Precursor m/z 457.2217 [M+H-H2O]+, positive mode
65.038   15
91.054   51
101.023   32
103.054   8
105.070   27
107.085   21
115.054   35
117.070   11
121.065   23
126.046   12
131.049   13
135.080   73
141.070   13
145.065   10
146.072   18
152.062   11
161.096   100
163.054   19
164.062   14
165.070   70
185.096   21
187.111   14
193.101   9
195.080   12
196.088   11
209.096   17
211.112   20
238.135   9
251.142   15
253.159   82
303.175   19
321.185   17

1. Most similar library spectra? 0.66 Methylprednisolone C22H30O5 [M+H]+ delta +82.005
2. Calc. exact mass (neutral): 474.2254
3. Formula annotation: C26H34O8
4. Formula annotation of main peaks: 253.159 C18H21O+; 165.070 C13H9+; 161.096 C11H13O+; 135.080 C9H11O+; 115.054 C9H7+; 105.070 C8H9+; 101.023 C4H5O3+; 91.054 C7H7+
5. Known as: Methylprednisolone hemisuccinate
6. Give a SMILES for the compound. CC1CC2C(C(O)CC3(C)C2CCC3(O)C(=O)COC(=O)CCC(=O)O)C2(C)C=CC(=O)C=C12
7. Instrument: Orbitrap ID-X, MSn scans merged into one pseudo-MS2
8. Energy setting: NCE 20/30/40/60 merged
